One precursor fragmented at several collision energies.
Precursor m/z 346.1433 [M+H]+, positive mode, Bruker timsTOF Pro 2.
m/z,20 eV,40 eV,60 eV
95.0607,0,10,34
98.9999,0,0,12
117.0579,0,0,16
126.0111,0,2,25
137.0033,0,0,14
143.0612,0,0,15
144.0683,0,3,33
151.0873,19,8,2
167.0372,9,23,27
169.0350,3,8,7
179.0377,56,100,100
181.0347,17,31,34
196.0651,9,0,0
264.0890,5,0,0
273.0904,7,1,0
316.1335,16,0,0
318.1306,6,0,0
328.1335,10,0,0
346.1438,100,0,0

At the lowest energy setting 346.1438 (C17H21ClN5O+) is the base peak; at the highest, 179.0377 (C9H8ClN2+) is.
formula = C17H20ClN5O
smiles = Cn1nccc1C1OCCC1NCc1nc2cc(Cl)ccc2n1C
name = (2S,3S)-N-[(5-chloro-1-methyl-1H-1,3-benzodiazol-2-yl)methyl]-2-(1-methyl-1H-pyrazol-5-yl)oxolan-3-amine
